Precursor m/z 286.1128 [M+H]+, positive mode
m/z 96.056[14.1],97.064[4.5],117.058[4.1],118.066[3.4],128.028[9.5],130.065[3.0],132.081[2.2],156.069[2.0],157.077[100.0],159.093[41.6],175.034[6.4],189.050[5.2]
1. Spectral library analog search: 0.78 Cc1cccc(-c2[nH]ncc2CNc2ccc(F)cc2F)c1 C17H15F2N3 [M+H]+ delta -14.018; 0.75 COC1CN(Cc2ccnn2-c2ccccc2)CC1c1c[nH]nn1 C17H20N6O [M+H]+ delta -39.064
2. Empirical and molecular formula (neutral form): C14H15N5S
3. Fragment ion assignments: 189.050 C10H9N2S+; 175.034 C9H7N2S+; 159.093 C10H11N2+; 157.077 C10H9N2+; 128.028 C4H6N3S+; 97.064 C4H7N3+; 96.056 C4H6N3+
4. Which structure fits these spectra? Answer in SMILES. S(Cc1ncnn1C)c1nccn1-c1ccccc1C
5. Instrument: Bruker timsTOF Pro 2
6. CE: 40 eV
7. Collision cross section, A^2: 163.5
